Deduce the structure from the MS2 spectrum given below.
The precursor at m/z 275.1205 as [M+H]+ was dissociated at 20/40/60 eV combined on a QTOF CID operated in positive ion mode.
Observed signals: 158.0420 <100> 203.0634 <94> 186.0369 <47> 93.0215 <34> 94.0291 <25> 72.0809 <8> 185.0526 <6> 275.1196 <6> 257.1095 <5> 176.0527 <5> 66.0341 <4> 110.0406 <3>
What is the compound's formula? C12H16F2N2O3
Functional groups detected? amide; alcohol; pyridine
Deduced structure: CC(C)(CO)NC(=O)c1cccc(OCC(F)F)n1
Q: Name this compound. 6-(2,2-difluoroethoxy)-N-(1-hydroxy-2-methylpropan-2-yl)pyridine-2-carboxamide
